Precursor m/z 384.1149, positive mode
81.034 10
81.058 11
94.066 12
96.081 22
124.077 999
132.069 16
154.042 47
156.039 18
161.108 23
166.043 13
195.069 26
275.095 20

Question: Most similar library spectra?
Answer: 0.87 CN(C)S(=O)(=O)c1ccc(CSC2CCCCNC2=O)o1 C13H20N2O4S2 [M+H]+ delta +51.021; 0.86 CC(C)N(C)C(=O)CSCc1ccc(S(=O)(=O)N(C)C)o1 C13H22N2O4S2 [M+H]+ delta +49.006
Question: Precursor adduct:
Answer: [M+H]+
Question: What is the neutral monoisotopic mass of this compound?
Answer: 383.1070
Question: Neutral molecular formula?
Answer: C17H22ClN3O3S
Question: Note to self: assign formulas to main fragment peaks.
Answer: 154.042 C8H9ClN+, 124.077 C7H10NO+
Question: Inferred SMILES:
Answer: CN(C)S(=O)(=O)c1ccc(CN2CCN(c3ccccc3Cl)CC2)o1
Question: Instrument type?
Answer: Bruker timsTOF Pro 2
Question: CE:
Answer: 40 eV
Question: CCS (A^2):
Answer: 182.6
